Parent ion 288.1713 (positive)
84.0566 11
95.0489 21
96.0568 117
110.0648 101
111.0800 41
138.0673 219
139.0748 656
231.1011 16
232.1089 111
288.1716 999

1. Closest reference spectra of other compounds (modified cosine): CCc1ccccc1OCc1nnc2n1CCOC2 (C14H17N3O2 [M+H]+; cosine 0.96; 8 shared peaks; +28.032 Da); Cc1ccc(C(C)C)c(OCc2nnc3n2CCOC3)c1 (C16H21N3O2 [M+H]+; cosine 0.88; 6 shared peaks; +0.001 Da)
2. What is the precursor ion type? [M+H]+
3. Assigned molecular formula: C16H21N3O2
4. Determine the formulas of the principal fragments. 232.1089 C12H14N3O2+; 138.0673 C6H8N3O+; 96.0568 C4H6N3+
5. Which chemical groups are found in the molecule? benzene ring
6. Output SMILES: O1CCn2c(nnc2COc2ccc(C(C)(C)C)cc2)C1
7. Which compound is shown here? 3-[(4-tert-butylphenoxy)methyl]-5H,6H,8H-[1,2,4]triazolo[3,4-c][1,4]oxazine
8. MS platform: Bruker timsTOF Pro 2
9. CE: stepped 20/40/60 eV
10. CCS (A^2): 176.8
